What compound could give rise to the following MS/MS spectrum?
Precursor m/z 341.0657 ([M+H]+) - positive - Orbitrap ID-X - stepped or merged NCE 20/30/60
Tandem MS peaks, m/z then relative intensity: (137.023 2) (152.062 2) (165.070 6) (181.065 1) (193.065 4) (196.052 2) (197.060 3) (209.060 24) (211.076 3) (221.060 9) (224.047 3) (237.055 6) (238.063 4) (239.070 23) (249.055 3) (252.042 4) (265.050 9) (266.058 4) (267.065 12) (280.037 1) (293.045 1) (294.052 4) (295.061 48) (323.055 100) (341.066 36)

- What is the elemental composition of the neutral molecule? C18H12O7
- Elucidated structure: c12cccc(O)c1c(=O)c1c(OC)c3c(cc1o2)OC1OC=CC31O
- Substance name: Austocystin I
